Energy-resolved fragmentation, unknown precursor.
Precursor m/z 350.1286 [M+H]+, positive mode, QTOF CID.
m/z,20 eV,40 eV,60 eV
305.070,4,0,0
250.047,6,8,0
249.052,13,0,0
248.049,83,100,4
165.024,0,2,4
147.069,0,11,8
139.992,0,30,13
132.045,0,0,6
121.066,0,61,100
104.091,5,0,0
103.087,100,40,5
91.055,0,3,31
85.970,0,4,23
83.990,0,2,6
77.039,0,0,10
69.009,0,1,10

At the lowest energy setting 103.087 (C4H11N2O+) is the base peak; at the highest, 121.066 (C8H9O+) is.
{"fragments": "248.049 C11H10N3O2S+, 139.992 C4H2N3OS+, 121.066 C8H9O+, 103.087 C4H11N2O+, 91.055 C7H7+, 77.039 C6H5+", "formula": "C15H19N5O3S", "smiles": "CCNC(=O)CNC(=O)Nc1nnc(Cc2cccc(OC)c2)s1"}
